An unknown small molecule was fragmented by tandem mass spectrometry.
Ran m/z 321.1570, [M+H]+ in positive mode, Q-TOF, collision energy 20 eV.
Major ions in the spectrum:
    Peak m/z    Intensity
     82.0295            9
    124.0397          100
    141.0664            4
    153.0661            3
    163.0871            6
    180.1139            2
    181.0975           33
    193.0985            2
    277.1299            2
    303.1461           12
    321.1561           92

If [M+H]+ is correct, the neutral compound is 321.1570 - 1.0073 = 320.1497 Da.
The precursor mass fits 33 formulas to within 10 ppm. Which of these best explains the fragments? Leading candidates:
C15H20N4O4 +4.0 ppm, 94%
C9H21N8O3P +7.2 ppm, 93%
C11H22FN6O2P -8.9 ppm, 92%
Result: C15H20N4O4 (+4.0 ppm, RDBE 8). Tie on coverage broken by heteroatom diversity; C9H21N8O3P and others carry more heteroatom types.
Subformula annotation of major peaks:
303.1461 C15H19N4O3+, loss of water (H2O)
181.0975 C9H13N2O2+, loss of C6H8N2O2
163.0871 C9H11N2O+, loss of C6H10N2O3
153.0661 C7H9N2O2+, loss of C8H12N2O2
141.0664 C6H9N2O2+, loss of C9H12N2O2
124.0397 C6H6NO2+, loss of C9H15N3O2
82.0295 C4H4NO+, loss of C11H17N3O3
Each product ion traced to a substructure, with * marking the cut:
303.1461 *CC(NC(=O)c1c(C)noc1C)C(C*)Oc1cnn(CC)c1
181.0975 *C1COCC1Oc1cnn(CC)c1
141.0664 *NC(=O)c1c(C)noc1C
124.0397 *C(=O)c1c(C)noc1C
Answer: C15H20N4O4, CCn1cc(OC2COCC2NC(=O)c2c(C)noc2C)cn1
